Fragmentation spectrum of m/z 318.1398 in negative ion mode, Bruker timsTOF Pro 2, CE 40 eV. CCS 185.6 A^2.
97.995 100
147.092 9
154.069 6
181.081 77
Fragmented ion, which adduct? [M-H]-
Formula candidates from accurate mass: C9H20F3N5O4 (+1.1 ppm), C11H24ClF2N3O3 (-1.1 ppm), C15H21N5OS (+1.2 ppm), C13H23FN3O3P (+3.0 ppm), C9H24Cl2FN7 (+5.2 ppm); 31 CHNOPSFCl formulas within 10 ppm
Chemical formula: C15H21N5OS
Elemental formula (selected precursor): C15H20N5OS-
Identify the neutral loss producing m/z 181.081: C6H7N3O
Substructures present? urea; pyrazole; thiazole
2D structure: N(Cc1ccnn1C)C(=O)Nc1ncc(C2CCCCC2)s1
